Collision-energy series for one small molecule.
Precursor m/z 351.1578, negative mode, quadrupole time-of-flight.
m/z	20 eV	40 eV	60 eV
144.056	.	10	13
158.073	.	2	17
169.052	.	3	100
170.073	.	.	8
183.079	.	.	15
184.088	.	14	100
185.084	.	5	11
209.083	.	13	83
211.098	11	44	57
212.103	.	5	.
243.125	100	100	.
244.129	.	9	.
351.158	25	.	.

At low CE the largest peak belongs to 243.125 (C13H15N4O-); by high CE, 169.052 (C9H5N4-) is largest.
Adduct: [M-H]-
Formula: C18H20N6O2
Smiles: n1cccc(-c2c[nH]c(C3CC(OC)CN3C(=O)Cc3ccn[nH]3)n2)c1
Name: 1-[(2S,4R)-4-methoxy-2-[4-(pyridin-3-yl)-1H-imidazol-2-yl]pyrrolidin-1-yl]-2-(1H-pyrazol-5-yl)ethan-1-one
